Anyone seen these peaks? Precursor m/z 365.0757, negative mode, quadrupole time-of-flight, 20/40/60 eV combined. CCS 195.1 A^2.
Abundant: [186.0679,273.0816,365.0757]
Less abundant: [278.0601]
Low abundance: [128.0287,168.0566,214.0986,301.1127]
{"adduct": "[M-H]-", "neutral_mass": "366.0820", "formula": "C15H18N4O3S2", "smiles": "CCc1nnc(NC(=O)c2ccc(N3CCCS3(=O)=O)cc2C)s1"}
